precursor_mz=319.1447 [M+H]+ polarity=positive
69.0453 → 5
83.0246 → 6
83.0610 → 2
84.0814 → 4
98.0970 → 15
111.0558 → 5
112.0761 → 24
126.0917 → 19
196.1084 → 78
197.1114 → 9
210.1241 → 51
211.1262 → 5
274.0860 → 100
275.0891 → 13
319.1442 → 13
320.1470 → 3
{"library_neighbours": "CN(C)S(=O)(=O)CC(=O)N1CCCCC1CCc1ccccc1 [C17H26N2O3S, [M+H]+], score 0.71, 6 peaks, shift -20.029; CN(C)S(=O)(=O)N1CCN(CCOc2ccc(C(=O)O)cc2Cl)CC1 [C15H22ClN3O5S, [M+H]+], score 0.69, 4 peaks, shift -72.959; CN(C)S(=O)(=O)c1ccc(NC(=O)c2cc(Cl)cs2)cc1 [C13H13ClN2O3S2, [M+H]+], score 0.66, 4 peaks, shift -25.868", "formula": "C12H22N4O4S", "smiles": "Cc1noc(C2CN(CCS(=O)(=O)N(C)C)CC(C)O2)n1", "instrument": "Bruker timsTOF Pro 2", "collision_energy": "stepped 20/40/60 eV"}
